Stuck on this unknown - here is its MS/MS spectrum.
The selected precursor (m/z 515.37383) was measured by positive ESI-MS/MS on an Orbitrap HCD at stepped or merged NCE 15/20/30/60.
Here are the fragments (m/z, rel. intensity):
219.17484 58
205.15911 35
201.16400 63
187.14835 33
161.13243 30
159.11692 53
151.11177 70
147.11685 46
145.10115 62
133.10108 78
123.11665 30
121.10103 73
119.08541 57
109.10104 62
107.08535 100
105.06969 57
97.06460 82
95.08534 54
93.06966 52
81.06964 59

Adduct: [M+H]+
Formula: C32H50O5
Smiles: CC(=O)OC(CC(C)C1=C2CC(O)C3C4(C)CCC(=O)C(C)(C)C4CCC3(C)C2(C)CC1)C1OC1(C)C
Name: Alisol B 23-acetate
Main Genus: Alisma
